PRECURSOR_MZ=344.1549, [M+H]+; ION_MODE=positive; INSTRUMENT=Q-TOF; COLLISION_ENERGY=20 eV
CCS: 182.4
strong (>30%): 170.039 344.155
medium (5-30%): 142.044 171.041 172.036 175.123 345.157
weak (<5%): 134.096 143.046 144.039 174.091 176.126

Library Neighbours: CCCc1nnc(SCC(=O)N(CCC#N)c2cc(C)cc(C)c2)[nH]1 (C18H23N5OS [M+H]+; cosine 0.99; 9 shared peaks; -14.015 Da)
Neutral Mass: 343.1467
Formula: C17H21N5OS
Groups: amide; nitrile; thioether; benzene ring
Smiles: CCc1nnc(SCC(=O)N(CCC#N)c2ccc(C)c(C)c2)[nH]1
